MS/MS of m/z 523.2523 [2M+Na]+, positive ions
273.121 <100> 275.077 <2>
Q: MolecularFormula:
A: C13H18N2O3
Q: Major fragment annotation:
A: 273.121 C13H18N2NaO3+
Q: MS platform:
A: Bruker timsTOF Pro 2
Q: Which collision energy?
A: stepped 20/40/60 eV
Q: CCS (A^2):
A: 230.7
